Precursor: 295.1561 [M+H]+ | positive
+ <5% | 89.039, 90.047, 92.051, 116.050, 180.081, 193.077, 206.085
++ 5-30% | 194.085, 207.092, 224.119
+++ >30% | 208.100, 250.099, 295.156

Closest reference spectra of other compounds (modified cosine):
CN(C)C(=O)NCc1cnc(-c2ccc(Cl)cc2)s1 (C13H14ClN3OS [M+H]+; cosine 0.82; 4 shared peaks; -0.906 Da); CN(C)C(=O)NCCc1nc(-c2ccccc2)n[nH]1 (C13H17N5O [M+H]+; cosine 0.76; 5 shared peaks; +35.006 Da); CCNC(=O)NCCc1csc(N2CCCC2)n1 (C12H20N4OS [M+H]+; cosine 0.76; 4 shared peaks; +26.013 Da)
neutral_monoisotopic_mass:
294.1481
Formula:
C17H18N4O
Precursor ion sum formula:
C17H19N4O+
Which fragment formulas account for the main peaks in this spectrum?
250.099 C15H12N3O+, 208.100 C14H12N2+, 207.092 C14H11N2+
From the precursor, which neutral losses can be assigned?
C2H7N (dimethylamine or ethylamine) to 250.099
Substructures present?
urea; benzene ring; imidazole
Best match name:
1-{[4-(1H-1,3-benzodiazol-1-yl)phenyl]methyl}-3-ethylurea
Candidate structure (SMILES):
CCNC(=O)NCc1ccc(-n2cnc3ccccc32)cc1
MS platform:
Bruker timsTOF Pro 2
Collision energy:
stepped 20/40/60 eV
